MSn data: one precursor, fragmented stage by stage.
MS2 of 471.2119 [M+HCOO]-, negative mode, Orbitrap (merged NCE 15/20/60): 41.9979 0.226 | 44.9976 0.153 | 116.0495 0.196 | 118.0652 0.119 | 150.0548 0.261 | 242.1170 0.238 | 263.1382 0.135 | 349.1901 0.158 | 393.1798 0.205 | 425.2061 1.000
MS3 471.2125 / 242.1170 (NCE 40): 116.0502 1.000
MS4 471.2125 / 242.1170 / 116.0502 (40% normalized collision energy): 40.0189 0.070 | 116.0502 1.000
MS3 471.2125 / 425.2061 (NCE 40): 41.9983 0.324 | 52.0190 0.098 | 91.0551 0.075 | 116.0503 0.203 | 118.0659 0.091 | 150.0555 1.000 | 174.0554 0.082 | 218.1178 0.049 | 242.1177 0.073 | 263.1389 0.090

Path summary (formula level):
C25H31N2O7-, minus C10H15NO5 gives C15H16NO2-, minus C7H10O2 gives C8H6N-
C25H31N2O7-, minus CH2O2 gives C24H29N2O5-
What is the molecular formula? C24H30N2O5
Output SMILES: COC(=O)C(Cc1ccccc1)NC(=O)C(CC(C)C)NC(=O)c1ccc(OC)cc1
